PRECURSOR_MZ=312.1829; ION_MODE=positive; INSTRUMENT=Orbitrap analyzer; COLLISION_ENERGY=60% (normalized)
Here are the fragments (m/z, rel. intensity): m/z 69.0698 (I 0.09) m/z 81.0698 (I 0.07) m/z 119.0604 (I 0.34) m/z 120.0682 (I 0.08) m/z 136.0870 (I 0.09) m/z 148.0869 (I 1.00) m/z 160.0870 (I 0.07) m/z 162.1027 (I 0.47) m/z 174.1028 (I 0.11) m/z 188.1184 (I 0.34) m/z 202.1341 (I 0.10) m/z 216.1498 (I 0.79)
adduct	[M+H]+
neutral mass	311.1746
precursor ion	C17H22N5O+
formula	C17H21N5O
smiles	c1cnc(OCC2CCN(c3ccnc(C4CC4)n3)CC2)cn1
